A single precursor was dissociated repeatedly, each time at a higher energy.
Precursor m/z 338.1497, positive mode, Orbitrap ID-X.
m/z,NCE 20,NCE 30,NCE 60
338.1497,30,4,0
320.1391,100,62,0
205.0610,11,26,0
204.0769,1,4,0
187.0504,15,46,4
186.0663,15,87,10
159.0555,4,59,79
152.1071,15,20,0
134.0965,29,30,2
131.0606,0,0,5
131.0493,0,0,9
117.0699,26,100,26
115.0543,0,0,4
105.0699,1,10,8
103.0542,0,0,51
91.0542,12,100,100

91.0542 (C7H7+) becomes the base peak at high energy, while 320.1391 (C19H18N3O2+) holds that role at low energy.
- State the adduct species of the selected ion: [M+H]+
- Top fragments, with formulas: 320.1391 C19H18N3O2+, 187.0504 C10H7N2O2+, 186.0663 C10H8N3O+, 159.0555 C9H7N2O+, 152.1071 C9H14NO+, 134.0965 C9H12N+, 117.0699 C9H9+, 105.0699 C8H9+
- State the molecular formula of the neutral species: C19H19N3O3
- SMILES: O=C(Cc1n[nH]c(=O)c2ccccc12)NC(CO)Cc1ccccc1
